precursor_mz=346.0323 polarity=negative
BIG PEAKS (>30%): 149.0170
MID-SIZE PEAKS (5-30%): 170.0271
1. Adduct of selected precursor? [M-H]-
2. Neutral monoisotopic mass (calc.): 347.0398
3. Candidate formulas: C15H13N3O3S2 (-0.7 ppm), C14H13Cl2F2N3O (-2.3 ppm), C17H8F3NO4 (-2.8 ppm), C8H15F5NO4PS (+4.7 ppm); 58 CHNOPSFCl formulas within 5 ppm
4. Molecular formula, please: C15H13N3O3S2
5. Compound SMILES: c1cccc2sc(NC(=O)NS(=O)(=O)c3ccc(C)cc3)nc12
6. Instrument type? Orbitrap ID-X
7. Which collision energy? 30% (normalized)
